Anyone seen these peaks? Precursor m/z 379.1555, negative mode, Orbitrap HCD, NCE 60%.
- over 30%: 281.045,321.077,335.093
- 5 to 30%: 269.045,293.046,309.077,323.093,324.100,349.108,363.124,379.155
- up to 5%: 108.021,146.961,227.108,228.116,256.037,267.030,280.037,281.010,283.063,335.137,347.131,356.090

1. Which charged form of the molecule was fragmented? [M-H]-
2. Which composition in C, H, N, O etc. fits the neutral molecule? C23H24O5
3. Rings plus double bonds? 12
4. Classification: Benzopyrans
5. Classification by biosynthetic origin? Shikimates and Phenylpropanoids; Xanthones; Plant xanthones
6. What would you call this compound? 8-Desoxygartanin
7. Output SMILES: CC(C)=CCc1c(O)c(CC=C(C)C)c2oc3c(O)cccc3c(=O)c2c1O
8. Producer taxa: Garcinia mangostana, Garcinia nigrolineata, Garcinia speciosa, Garcinia morella, among others
